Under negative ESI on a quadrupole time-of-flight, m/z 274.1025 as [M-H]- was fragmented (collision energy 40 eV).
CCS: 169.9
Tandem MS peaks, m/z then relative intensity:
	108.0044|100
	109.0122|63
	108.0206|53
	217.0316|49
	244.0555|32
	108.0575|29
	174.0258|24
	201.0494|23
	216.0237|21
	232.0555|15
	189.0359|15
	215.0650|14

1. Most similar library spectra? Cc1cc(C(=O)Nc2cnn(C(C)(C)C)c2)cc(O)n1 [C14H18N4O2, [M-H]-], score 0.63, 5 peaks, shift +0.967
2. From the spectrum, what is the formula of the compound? C14H17N3OS
3. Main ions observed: 244.0555 C12H10N3OS-, 217.0316 C10H7N3OS-, 109.0122 C6H5S-, 108.0206 C4H2N3O-, 108.0044 C6H4S-
4. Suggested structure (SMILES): CSc1ccc(C(=O)Nc2ccnn2C(C)C)cc1
